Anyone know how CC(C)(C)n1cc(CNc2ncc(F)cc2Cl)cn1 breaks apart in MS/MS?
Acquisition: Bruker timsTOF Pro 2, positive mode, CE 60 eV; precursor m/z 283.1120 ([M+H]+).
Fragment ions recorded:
81.0454|57 [C4H5N2+],84.0249|9,85.0328|8,96.0250|37 [C5H3FN+],109.9798|21 [C5HClN+],111.0360|31 [C5H4FN2+],112.0437|41 [C5H5FN2+],123.0361|20 [C6H4FN2+],129.9864|100 [C5H2ClFN+],132.0016|11 [C5H4ClFN+],147.0130|71 [C5H5ClFN2+],159.0129|80 [C6H5ClFN2+]
CCS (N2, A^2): 166.5
